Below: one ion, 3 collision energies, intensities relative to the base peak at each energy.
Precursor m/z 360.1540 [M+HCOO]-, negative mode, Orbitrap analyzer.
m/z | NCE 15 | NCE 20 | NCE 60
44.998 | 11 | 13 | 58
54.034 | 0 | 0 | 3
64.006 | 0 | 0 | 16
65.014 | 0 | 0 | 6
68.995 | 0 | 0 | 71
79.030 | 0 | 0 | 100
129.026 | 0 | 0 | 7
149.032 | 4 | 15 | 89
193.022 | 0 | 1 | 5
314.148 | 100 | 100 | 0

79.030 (C4H3N2-) becomes the base peak at high energy, while 314.148 (C15H19F3N3O-) holds that role at low energy.
{"fragments": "314.148 C15H19F3N3O-; 79.030 C4H3N2-; 68.995 CF3-", "formula": "C15H20F3N3O", "smiles": "FC(F)(F)c1cc(C(=O)NC(C)C2CC3CCC2C3)n(C)n1"}
